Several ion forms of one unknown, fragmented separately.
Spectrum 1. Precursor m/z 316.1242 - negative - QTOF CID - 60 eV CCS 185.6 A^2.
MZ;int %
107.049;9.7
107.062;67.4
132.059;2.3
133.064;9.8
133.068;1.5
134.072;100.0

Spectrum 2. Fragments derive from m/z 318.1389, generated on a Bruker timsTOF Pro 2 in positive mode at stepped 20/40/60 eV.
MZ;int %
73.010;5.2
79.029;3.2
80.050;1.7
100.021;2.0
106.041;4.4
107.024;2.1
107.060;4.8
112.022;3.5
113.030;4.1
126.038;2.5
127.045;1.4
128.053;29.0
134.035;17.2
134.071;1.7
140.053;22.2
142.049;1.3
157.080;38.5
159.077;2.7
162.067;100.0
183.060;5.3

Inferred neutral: 317.1315 from 316.1242 as [M-H]-; 317.1316 from 318.1389 as [M+H]+
1. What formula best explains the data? C15H19N5OS
2. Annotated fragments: from the [M-H]- precursor, 134.072 C7H8N3-, 107.062 C6H7N2-
3. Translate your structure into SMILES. c1nc(C2CC2)ncc1NC(=O)NCC(C)c1ncc(C)s1
